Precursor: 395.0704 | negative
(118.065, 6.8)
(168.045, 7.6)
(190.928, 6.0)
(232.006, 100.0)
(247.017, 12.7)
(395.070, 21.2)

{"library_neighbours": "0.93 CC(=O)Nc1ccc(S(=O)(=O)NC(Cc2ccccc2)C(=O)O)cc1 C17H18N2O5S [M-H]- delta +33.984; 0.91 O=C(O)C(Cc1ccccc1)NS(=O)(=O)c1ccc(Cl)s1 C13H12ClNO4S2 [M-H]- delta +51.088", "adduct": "[M-H]-", "candidate_formulas": "C20H16N2O5S (-0.8 ppm), C13H18F6N2OS2 (+3.0 ppm), C11H15F2N6O6P (+4.5 ppm), C18H21O6PS (-5.0 ppm); 113 CHNOPSFCl formulas within 5 ppm", "formula": "C20H16N2O5S", "groups": "carboxylic acid; lactam; sulfonamide; benzene ring", "smiles": "C1(=O)Nc2ccc(S(=O)(=O)NC(Cc3ccccc3)C(=O)O)c3cccc1c23", "instrument": "Orbitrap ID-X", "collision_energy": "NCE 20%"}
